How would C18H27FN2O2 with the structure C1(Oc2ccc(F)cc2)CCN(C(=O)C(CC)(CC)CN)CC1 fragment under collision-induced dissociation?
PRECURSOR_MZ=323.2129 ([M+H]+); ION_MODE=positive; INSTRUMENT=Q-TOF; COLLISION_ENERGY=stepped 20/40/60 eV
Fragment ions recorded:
high, > 30 %: 196.1141 [C11H15FNO+],306.1868 [C18H25FNO2+]
mid, 5–30 %: 71.0859 [C5H11+],84.0811 [C5H10N+],99.0811 [C6H11O+],100.1129 [C6H14N+],323.2134 [C18H28FN2O2+]
low, ≤ 5 %: 152.1079
